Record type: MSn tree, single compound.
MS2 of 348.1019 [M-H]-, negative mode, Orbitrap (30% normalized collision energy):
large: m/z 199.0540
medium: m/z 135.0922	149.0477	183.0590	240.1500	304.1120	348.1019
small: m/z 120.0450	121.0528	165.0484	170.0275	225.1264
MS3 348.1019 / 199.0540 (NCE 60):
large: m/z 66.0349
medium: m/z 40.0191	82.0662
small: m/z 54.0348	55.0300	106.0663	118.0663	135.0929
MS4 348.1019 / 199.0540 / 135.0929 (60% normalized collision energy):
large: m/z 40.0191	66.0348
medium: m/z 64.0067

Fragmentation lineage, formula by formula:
C16H18N3O4S-, minus C8H7NO2 gives C8H11N2O2S-, minus O2S gives C8H11N2-
Question: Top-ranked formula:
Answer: C16H19N3O4S
Question: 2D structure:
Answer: CN(c1ccc(C(=O)O)cc1)S(=O)(=O)c1c2c(nn1C)CCCC2
